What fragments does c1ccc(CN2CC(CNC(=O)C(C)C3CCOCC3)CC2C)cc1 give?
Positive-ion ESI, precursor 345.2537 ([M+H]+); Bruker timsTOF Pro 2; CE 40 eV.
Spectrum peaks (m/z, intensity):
data = [(81.0699, 2, "C6H9+"), (83.0492, 11, "C5H7O+"), (91.0543, 100, "C7H7+"), (95.0855, 4, "C7H11+"), (96.0809, 14, "C6H10N+"), (97.0649, 7, "C6H9O+"), (113.1079, 2, "C6H13N2+"), (141.0916, 2, "C8H13O2+"), (186.1288, 4, "C13H16N+"), (188.1438, 7, "C13H18N+"), (205.1703, 5, "C13H21N2+"), (238.1807, 4, "C14H24NO2+"), (345.2530, 12, "C21H33N2O2+")]
CCS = 185.0
